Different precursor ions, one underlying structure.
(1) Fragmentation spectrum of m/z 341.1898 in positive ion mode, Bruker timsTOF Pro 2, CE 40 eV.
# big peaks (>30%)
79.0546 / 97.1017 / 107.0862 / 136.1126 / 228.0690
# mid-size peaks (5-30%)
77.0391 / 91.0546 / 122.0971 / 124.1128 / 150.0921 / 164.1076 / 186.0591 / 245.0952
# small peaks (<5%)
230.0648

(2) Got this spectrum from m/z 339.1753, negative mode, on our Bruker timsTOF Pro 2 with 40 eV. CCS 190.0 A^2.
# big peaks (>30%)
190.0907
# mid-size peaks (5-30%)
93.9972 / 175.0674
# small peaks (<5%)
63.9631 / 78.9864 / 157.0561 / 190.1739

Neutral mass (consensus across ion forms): 340.1825 from 341.1898 as [M+H]+, 340.1826 from 339.1753 as [M-H]-
Q: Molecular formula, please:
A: C17H28N2O3S
Q: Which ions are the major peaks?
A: from the [M-H]- precursor, 190.0907 C8H16NO2S-, 175.0674 C7H13NO2S-, 93.9972 CH4NO2S-, 78.9864 CH3O2S-, 63.9631 O2S-
Q: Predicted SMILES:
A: CC1CCC(NS(=O)(=O)CC(=O)NC2C3C4CCC(C4)C23)CC1
